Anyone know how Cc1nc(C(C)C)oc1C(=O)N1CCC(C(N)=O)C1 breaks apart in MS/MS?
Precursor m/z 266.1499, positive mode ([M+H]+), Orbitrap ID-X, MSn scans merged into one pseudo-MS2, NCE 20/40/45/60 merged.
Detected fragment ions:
-----
41.0386/6
42.0338/19
43.0542/7
54.0338/13
55.0541/29
68.0493/8
70.0649/19
82.0286/20
84.0441/11
96.0442/7
96.0806/14
98.0599/26
115.0864/4
124.0755/60
141.0658/20
142.0498/14
152.0706/27
159.0764/20
249.1234/7
266.1500/100
-----
